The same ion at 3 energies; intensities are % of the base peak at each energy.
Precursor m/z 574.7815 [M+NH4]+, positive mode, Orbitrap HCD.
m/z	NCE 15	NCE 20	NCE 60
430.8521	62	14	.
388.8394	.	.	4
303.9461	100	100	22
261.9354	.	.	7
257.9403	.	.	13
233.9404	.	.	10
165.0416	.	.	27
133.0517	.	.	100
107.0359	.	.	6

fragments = 430.8521 C9H7I2NO3+, 303.9461 C9H7INO3+, 257.9403 C8H5INO+
formula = C9H6I3NO3
name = Acetrizoic acid
smiles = CC(=O)Nc1c(I)cc(I)c(C(=O)O)c1I
